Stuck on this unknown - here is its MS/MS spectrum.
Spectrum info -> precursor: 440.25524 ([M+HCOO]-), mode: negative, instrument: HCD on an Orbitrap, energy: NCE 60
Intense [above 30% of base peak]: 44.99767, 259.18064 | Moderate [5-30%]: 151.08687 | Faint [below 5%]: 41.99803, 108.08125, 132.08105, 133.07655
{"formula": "C24H33N3O2", "smiles": "CCc1ccc(CNC(=O)CC2CCN(C(=O)c3[nH]c(C)c(C)c3C)CC2)cc1"}
